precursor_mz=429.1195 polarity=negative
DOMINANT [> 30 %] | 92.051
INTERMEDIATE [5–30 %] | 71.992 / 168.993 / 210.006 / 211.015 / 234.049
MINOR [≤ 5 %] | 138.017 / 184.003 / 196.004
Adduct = [M-H]-
Formula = C21H20F2N4O2S
Groups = amide, secondary amine, benzene ring, thiazole, aryl fluoride
Smiles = CC(C)(NCC(=O)Nc1nc(-c2ccc(F)c(F)c2)cs1)C(=O)Nc1ccccc1
Instrument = Bruker timsTOF Pro 2
Collision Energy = 60 eV
Ccs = 200.2
